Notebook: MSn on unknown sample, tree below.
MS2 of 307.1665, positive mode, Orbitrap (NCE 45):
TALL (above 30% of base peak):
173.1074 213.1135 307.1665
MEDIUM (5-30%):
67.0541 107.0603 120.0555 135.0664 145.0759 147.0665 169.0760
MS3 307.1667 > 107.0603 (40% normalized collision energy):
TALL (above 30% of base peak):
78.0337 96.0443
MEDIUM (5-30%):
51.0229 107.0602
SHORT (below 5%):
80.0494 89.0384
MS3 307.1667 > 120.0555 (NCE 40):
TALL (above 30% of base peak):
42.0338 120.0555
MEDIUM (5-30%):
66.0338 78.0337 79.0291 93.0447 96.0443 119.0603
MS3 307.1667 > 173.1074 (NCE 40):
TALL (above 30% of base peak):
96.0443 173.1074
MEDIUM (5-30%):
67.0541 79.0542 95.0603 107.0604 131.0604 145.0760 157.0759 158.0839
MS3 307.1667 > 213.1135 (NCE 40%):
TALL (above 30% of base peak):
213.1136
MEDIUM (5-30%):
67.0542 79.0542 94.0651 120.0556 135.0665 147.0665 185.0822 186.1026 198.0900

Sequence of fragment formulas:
C17H19N6+ -(C11H12N4)-> C6H7N2+
C17H19N6+ -(C11H13N3)-> C6H6N3+
C17H19N6+ -(C6H6N4)-> C11H13N2+
C17H19N6+ -(C5H6N2)-> C12H13N4+
Adduct: [M+H]+
Formula: C17H18N6
Smiles: c1ccc(N2CC3CCN(c4ccc5nccn5n4)C3C2)nc1
